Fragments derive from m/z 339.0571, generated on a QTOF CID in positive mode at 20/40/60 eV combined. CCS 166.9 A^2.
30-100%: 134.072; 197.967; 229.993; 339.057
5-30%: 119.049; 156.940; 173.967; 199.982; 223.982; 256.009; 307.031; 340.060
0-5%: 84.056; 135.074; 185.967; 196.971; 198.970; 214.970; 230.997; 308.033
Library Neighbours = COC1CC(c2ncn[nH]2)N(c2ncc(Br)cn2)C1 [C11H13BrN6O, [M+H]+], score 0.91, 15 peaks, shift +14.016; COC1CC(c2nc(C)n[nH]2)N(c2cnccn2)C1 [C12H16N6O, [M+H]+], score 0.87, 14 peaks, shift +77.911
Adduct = [M+H]+
Formula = C12H15BrN6O
Fragments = 307.031 C11H12BrN6+, 229.993 C7H9BrN3O+, 223.982 C8H7BrN3+, 197.967 C6H5BrN3+, 134.072 C7H8N3+
Smiles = COC1CC(c2nc(C)n[nH]2)N(c2ncc(Br)cn2)C1
